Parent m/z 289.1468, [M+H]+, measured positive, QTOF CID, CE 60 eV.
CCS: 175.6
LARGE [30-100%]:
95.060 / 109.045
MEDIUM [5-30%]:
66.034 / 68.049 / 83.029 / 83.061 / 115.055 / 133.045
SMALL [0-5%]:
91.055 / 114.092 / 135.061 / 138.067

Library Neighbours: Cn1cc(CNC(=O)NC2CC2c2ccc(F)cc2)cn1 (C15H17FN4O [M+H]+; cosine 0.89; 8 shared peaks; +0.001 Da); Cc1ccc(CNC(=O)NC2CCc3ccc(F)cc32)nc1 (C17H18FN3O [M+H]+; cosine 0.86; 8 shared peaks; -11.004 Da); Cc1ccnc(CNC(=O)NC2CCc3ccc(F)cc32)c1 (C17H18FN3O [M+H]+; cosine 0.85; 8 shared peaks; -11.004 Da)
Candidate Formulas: C7H19ClF2N8 (+2.1 ppm), C15H17FN4O (+3.1 ppm), C8H14F2N10 (+8.4 ppm), C10H20N6O2S (+9.3 ppm); 22 CHNOPSFCl formulas within 10 ppm
Formula: C15H17FN4O
Smiles: Cc1n[nH]cc1CNC(=O)NC1CC1c1cccc(F)c1
